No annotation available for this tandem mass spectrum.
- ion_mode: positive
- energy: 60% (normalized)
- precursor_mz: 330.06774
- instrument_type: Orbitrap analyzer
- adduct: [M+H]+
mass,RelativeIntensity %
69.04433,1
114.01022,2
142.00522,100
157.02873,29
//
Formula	C13H16ClN3O3S
Smiles	COc1ccc(NS(=O)(=O)c2cn(C(C)C)cn2)cc1Cl
